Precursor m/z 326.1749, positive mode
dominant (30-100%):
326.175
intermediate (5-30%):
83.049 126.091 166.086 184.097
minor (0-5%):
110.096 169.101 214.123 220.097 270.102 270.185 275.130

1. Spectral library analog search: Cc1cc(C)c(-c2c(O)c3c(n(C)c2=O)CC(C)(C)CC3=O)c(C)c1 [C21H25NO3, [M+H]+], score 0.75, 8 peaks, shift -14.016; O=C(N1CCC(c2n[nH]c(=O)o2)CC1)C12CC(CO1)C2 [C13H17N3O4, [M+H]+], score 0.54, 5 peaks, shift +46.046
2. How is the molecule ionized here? [M+H]+
3. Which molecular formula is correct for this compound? C20H23NO3
4. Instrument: Orbitrap ID-X
5. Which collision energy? stepped or merged NCE 20/60
